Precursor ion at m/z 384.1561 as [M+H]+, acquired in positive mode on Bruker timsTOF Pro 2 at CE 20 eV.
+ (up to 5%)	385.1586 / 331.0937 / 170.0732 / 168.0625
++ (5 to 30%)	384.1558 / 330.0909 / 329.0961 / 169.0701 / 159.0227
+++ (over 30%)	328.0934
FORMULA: C18H23F2N3O2S
FRAGMENTS: 328.0934 C14H16F2N3O2S+; 168.0625 C9H8F2N+
SMILES: Cc1nn(C(C)(C)C)c(C)c1S(=O)(=O)N1CCCc2ccc(F)c(F)c21
